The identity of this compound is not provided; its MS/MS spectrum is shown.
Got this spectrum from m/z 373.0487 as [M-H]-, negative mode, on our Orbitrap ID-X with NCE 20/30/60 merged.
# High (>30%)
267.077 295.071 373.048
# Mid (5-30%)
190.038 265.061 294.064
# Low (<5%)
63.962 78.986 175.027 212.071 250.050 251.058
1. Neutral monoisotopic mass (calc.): 374.0573
2. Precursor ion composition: C17H13N2O6S-
3. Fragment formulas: 295.071 C16H11N2O4-, 267.077 C15H11N2O3-, 265.061 C15H9N2O3-
4. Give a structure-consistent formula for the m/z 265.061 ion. C15H9N2O3-
5. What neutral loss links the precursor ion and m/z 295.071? CH2O2S
6. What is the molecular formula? C17H14N2O6S
7. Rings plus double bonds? 12
8. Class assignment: Organoheterocyclic compounds > Benzopyrans > 1-benzopyrans
9. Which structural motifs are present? aniline nitrogen, sulfonamide, benzene ring
10. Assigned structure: CS(=O)(=O)Nc1cc2occ(NC=O)c(=O)c2cc1Oc1ccccc1
11. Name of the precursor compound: Iguratimod
